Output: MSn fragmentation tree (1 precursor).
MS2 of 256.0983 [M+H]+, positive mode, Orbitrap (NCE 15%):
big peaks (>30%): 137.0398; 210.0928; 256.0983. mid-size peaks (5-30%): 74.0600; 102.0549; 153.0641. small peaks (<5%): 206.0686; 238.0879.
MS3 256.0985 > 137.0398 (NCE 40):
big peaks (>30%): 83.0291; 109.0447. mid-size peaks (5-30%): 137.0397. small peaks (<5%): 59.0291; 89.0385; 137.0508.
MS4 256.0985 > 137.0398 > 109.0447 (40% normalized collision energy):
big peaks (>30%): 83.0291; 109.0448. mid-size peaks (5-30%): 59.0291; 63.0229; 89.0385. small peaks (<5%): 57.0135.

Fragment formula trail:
C12H15FNO4+ -(C4H9NO3)-> C8H6FO+ -(CO)-> C7H6F+
FORMULA: C12H14FNO4
SMILES: Cc1ccc(F)c(C(=O)NCC(C)(O)C(=O)O)c1
